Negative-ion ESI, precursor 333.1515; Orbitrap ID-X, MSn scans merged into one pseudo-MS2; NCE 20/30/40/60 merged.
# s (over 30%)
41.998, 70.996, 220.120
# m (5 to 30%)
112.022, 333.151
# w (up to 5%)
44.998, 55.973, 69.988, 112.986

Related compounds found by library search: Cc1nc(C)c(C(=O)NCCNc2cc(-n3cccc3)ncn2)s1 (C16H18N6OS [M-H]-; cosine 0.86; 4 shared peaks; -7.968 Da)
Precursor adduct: [M-H]-
MolecularFormula: C15H22N6OS
Formula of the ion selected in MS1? C15H21N6OS-
Can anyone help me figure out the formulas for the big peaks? 220.120 C10H14N5O-, 112.022 C5H6NS-, 41.998 CNO-
Suggested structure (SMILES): CCNc1cc(NCCNC(=O)c2sc(C)nc2C)nc(C)n1
